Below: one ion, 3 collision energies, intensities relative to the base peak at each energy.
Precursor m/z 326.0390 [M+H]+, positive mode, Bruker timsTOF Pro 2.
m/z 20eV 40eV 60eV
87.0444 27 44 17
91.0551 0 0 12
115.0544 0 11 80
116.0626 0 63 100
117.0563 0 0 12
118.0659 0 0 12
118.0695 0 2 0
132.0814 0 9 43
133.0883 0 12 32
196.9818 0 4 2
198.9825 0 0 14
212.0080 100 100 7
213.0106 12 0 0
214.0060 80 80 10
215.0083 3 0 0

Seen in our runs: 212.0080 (C9H11BrN+) tops the low-energy scan, 116.0626 (C9H8+) tops the high-energy scan.
- Which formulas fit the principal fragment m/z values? 212.0080 C9H11BrN+; 133.0883 C9H11N+; 132.0814 C9H10N+; 117.0563 C5H9O3+; 116.0626 C9H8+; 115.0544 C9H7+; 87.0444 C4H7O2+
- Elemental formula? C14H16BrNO3
- Tentative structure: O=C(NC1(c2cccc(Br)c2)CC1)C1COCCO1
